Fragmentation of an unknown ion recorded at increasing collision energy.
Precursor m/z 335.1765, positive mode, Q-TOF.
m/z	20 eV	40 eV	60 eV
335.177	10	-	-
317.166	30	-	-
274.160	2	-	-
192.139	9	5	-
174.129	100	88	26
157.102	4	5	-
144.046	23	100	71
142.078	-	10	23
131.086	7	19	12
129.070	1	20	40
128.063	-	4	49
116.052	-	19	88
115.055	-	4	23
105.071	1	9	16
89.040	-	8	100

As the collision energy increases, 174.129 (C12H16N+) gives way to 89.040 (C7H5+) as the dominant ion.
- Ionized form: [M+H]+
- Anyone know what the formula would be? C21H22N2O2
- Best-matching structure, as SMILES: c1ccc2cc(C(=O)N3CCC(c4ccccc4CO)CC3)[nH]c2c1
